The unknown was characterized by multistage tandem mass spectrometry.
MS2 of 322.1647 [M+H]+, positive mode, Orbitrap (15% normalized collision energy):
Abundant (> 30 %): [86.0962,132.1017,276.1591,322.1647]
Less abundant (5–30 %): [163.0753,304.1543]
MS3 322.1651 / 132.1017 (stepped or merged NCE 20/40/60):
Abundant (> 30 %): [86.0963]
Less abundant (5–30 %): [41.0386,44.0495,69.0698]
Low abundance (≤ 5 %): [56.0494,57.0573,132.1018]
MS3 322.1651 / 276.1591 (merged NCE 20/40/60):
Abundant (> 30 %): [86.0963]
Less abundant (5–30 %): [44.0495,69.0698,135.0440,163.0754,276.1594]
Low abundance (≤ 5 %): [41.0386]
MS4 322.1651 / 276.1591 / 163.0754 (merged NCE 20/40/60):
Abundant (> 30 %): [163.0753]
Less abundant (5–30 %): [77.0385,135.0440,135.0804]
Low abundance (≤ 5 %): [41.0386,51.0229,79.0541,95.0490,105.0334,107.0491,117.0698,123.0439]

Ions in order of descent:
C17H24NO5+, minus C11H10O3 gives C6H14NO2+
C17H24NO5+, minus CH2O2 gives C16H22NO3+, minus C6H11NO gives C10H11O2+
Q: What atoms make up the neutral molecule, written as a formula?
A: C17H23NO5
Q: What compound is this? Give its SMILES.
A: CCC(C)C(NC(=O)Cc1ccc2c(c1)OCCCO2)C(=O)O
